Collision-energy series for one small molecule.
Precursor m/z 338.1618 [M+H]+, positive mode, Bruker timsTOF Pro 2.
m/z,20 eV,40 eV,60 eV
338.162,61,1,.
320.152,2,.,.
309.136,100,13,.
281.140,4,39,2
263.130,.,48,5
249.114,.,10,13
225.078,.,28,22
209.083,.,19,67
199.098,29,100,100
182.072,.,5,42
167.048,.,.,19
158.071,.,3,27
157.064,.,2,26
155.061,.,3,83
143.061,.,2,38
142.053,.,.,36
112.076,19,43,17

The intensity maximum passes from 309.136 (C17H17N4O2+) at low energy to 199.098 (C11H11N4+) at high energy.
{"fragments": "309.136 C17H17N4O2+, 281.140 C16H17N4O+, 263.130 C16H15N4+, 249.114 C15H13N4+, 225.078 C12H9N4O+, 209.083 C12H9N4+, 199.098 C11H11N4+, 182.072 C11H8N3+", "formula": "C18H19N5O2", "smiles": "Cc1cc(NC(=O)C2(C)CCC(=O)NC2)nn1-c1cccc(C#N)c1"}
